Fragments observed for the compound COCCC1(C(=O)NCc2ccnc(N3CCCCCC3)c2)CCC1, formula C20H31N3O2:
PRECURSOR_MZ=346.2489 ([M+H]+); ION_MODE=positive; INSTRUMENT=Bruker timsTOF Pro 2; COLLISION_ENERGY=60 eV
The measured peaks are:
major (>30%): 204.1499 | moderate (5-30%): 80.0501 / 81.0341 / 92.0500 / 107.0615 / 113.0599 / 121.0764 / 122.0725 / 132.0693 / 133.0758 / 134.0742 / 145.0772 / 146.0838 / 147.0911 / 177.1370 / 189.1388 / 202.1345 / 204.1135 / 216.1136 / 318.2183
